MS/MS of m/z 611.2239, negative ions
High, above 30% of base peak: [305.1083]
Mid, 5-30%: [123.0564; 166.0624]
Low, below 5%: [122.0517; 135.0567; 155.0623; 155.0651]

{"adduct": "[2M-H]-", "formula": "C14H18N4O2S", "fragments": "166.0624 C7H8N3O2-; 155.0651 C7H11N2S-; 123.0564 C6H7N2O-", "smiles": "C(C)(CNC(=O)Nc1c[nH]c(=O)c(C)c1)c1ncc(C)s1", "instrument": "Bruker timsTOF Pro 2", "collision_energy": "stepped 20/40/60 eV", "ccs": "241.7"}
